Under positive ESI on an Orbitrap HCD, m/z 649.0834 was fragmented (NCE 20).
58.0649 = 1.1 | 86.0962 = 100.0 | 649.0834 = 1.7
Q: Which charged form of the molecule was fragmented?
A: [M+H]+
Q: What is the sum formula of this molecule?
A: C31H30Br2N4O2
Q: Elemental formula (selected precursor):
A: C31H31Br2N4O2+
Q: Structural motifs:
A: amide; tertiary amine; benzene ring; pyridine; aryl bromide
Q: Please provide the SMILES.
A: CCN(CC)CCC(=O)N1N=C(c2c(-c3ccccc3)c3cc(Br)ccc3[nH]c2=O)CC1c1ccc(Br)cc1
